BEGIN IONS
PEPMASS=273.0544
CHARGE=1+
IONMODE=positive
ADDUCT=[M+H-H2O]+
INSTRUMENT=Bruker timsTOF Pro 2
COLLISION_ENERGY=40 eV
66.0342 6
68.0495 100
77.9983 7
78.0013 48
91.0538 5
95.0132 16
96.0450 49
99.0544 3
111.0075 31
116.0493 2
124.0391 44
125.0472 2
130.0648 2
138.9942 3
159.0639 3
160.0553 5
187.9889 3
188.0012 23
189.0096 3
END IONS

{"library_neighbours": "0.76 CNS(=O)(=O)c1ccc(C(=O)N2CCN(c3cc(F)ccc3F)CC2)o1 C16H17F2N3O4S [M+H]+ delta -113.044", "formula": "C10H14N2O6S", "name": "4-{[5-(methylsulfamoyl)furan-2-yl]formamido}butanoic acid", "smiles": "CNS(=O)(=O)c1ccc(C(=O)NCCCC(=O)O)o1"}
